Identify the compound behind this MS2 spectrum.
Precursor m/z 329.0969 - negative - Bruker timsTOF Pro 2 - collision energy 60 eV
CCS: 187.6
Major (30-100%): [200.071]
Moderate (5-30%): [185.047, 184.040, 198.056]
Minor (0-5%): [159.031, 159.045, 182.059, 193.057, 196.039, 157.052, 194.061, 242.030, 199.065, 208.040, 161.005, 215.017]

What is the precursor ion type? [M-H]-
Neutral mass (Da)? 330.1038
Give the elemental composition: C17H18N2O3S
Connectivity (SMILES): C=CCc1cc(C=Cc2ncc(C(=O)NC)s2)cc(OC)c1O
